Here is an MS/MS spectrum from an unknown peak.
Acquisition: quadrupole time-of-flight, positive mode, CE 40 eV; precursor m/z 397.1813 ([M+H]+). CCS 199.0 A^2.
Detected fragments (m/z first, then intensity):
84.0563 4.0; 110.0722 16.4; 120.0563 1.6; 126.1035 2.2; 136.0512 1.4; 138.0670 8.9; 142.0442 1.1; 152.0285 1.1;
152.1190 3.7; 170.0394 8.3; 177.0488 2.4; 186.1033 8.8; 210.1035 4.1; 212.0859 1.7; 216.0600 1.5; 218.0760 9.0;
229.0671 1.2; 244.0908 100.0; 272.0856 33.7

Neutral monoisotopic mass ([M+H]+): 397.1813 - 1.0073 = 396.1740 Da
Accurate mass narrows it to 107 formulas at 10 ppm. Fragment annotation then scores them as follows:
C17H25FN6O2S -0.9 ppm, 100%
C15H19F3N10 -1.5 ppm, 100%
C20H24N6OS +2.0 ppm, 100%
C18H29N4O2PS -2.2 ppm, 100%
On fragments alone C20H24N6OS and C15H19F3N10 are a draw. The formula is C20H24N6OS (+2.0 ppm, RDBE 12).
What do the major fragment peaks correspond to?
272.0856 C14H14N3OS+, loss of C6H11N3
244.0908 C13H14N3S+, loss of C7H11N3O
218.0760 C11H12N3S+, loss of C9H13N3O
186.1033 C11H12N3+, loss of C9H13N3OS
170.0394 C6H8N3OS+, loss of C14H17N3
152.1190 C8H14N3+, loss of C12H11N3OS
138.0670 C6H8N3O+, loss of C14H17N3S
110.0722 C5H8N3+, loss of C15H17N3OS
84.0563 C3H6N3+, loss of C17H19N3OS
Conclusion: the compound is CC(Sc1nc(C2CC2)n(-c2ccccc2)n1)C(=O)Nc1ccnn1C(C)C, formula C20H24N6OS.
